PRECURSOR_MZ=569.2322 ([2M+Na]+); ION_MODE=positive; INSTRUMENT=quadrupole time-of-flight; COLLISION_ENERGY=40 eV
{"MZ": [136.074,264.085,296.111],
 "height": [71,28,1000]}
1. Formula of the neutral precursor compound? C12H19NO6
2. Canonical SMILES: C1CCN(C(=O)C2COCCO2)C1(COC)C(=O)O
